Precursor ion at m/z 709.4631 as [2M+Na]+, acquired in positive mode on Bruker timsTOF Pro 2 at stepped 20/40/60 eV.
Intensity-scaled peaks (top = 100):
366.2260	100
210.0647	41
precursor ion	C38H58N10NaO2+
formula	C19H29N5O
groups	tertiary amine, urea, benzene ring, piperidine, imidazole
smiles	CN(C)CCC1CCN(C(=O)NCc2nc3ccccc3n2C)CC1
